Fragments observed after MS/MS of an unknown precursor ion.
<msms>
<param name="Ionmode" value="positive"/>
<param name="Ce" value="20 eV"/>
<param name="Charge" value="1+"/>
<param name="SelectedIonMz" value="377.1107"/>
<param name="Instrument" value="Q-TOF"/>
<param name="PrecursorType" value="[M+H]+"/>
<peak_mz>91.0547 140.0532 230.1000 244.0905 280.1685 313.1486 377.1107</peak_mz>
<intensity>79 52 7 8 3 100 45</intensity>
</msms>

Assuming [M+H]+, subtracting the adduct gives 377.1107 - 1.0073 = 376.1034 Da for the neutral.
Mass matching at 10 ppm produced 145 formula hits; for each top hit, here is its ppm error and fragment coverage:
C12H23F2N2O5PS +0.2 ppm, 99%
C11H19F3N4O5S +1.6 ppm, 99%
C17H20N4O2S2 +1.7 ppm, 100%
Coverage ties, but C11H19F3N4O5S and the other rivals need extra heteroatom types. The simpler C17H20N4O2S2 is right (+1.7 ppm; RDBE 10).
Main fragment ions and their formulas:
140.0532 C7H10NS+, loss of C10H11N3O2S
91.0547 C7H7+, loss of C10H14N4O2S2; benzyl/tropylium
Fragment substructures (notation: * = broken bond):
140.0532 *Cc1csc(CCC)n1
91.0547 *Cc1ccccc1
Name: 4-benzyl-3-methyl-5-[(2-propyl-1,3-thiazol-4-yl)methanesulfonyl]-4H-1,2,4-triazole; Formula: C17H20N4O2S2; SMILES: c1(CCC)nc(CS(=O)(=O)c2nnc(C)n2Cc2ccccc2)cs1
